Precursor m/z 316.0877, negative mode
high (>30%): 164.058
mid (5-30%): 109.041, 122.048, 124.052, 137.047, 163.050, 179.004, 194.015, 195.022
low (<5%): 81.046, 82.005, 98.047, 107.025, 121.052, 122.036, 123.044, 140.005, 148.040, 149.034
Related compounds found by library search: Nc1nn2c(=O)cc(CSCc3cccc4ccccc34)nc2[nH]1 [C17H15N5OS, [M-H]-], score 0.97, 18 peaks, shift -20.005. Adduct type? [M-H]-. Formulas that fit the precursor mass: C14H15N5O2S (+1.0 ppm), C9H15F4N5OS (+5.1 ppm), C10H17F2NO8 (+8.7 ppm), C17H17FNO2P (-9.8 ppm); 54 CHNOPSFCl formulas within 10 ppm. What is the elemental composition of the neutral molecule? C14H15N5O2S. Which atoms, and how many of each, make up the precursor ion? C14H14N5O2S-. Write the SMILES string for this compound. COc1cccc(CSCc2cc(=O)n3nc(N)[nH]c3n2)c1. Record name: 2-amino-5-({[(3-methoxyphenyl)methyl]sulfanyl}methyl)-3H,7H-[1,2,4]triazolo[1,5-a]pyrimidin-7-one. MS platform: Bruker timsTOF Pro 2. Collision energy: 40 eV. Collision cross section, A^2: 171.4.
